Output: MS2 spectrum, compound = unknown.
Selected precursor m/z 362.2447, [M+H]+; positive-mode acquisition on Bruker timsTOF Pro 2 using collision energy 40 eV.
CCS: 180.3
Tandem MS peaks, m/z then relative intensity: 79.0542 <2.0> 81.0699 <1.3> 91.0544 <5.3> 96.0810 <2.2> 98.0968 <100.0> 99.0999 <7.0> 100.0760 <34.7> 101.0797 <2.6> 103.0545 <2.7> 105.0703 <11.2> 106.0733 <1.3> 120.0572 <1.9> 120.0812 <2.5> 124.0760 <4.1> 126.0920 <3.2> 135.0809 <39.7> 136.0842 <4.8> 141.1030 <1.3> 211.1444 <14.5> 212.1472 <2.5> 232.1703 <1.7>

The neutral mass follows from [M+H]+ as 362.2447 - 1.0073 = 361.2374 Da.
21 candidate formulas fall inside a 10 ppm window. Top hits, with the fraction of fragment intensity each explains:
C20H31N3O3 +2.4 ppm, 95%
C14H32N7O2P +5.3 ppm, 91%
C13H28FN9O2 +6.7 ppm, 91%
C16H27N9O +9.9 ppm, 87%
We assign C20H31N3O3, which fits the MS/MS peaks best (+2.4 ppm; RDBE = 7).
Assign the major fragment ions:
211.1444 C11H19N2O2+, loss of C9H13NO
135.0809 C9H11O+, loss of C11H21N3O2
105.0703 C8H9+, loss of C12H23N3O3
100.0760 C5H10NO+, loss of C15H22N2O2; methylene-morpholinium
98.0968 C6H12N+, loss of C14H20N2O3
Structural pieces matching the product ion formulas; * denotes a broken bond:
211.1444 *C(=O)N1CCC(CN2CCOCC2)CC1
135.0809 *Cc1ccc(COC)cc1
105.0703 *Cc1ccc(C*)cc1
100.0760 *CN1CCOCC1
Our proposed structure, C1CC(CN2CCOCC2)CCN1C(=O)NCc1ccc(COC)cc1, matches the formula C20H31N3O3.
